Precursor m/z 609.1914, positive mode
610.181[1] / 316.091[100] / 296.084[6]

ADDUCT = [2M+Na]+
FORMULA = C11H17F2N3O2S
PRECURSOR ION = C22H34F4N6NaO4S2+
FRAGMENTS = 296.084 C11H16FN3NaO2S+
RDBE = 4
INSTRUMENT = Bruker timsTOF Pro 2
COLLISION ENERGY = 20 eV
CCS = 228.4
